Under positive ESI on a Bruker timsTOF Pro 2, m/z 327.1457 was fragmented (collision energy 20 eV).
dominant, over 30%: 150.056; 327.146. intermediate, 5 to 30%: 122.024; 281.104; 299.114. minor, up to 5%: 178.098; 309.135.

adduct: [M+H]+
formula: C17H18N4O3
smiles: CCOc1ncccc1C(=O)Nc1ccc2c(c1)n(C)c(=O)n2C
